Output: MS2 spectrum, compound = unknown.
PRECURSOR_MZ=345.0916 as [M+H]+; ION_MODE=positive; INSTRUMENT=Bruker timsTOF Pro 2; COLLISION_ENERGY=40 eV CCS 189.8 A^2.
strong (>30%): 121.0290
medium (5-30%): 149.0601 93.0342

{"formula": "C17H16N2O4S", "smiles": "CCOc1ccc(-c2nc(-c3ccc(S(C)(=O)=O)cc3)no2)cc1"}
